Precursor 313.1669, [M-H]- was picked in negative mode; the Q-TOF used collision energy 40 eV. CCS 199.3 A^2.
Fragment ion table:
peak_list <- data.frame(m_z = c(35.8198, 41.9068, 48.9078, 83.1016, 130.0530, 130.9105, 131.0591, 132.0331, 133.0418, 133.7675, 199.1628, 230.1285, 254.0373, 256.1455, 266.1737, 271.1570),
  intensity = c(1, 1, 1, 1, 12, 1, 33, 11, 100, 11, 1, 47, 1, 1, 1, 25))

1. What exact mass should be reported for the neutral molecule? 314.1743
2. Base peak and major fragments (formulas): 271.1570 C15H19N4O-; 230.1285 C13H16N3O-; 133.0418 C7H5N2O-; 132.0331 C7H4N2O-; 130.0530 C8H6N2-
3. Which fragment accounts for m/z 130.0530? C8H6N2-
4. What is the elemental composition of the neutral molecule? C17H22N4O2
5. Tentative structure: Cc1cc(C(=O)Nc2ccccc2NC2CCN(C)CC2)on1
